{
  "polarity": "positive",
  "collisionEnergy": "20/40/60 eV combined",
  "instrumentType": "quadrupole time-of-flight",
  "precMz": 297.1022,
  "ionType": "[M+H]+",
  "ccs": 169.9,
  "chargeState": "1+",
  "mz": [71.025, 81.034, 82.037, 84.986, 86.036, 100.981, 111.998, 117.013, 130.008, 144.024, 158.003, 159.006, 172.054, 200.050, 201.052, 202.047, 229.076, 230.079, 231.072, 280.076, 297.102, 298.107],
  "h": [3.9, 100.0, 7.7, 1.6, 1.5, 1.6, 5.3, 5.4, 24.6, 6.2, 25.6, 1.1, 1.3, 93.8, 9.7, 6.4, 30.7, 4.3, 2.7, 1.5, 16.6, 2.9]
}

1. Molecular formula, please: C12H16N4O3S
2. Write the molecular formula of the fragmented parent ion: C12H17N4O3S+
3. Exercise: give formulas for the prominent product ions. 229.076 C8H13N4O2S+; 200.050 C7H10N3O2S+; 81.034 C5H5O+
4. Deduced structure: CCCn1c(O)nnc1SCC(=O)NCc1ccco1
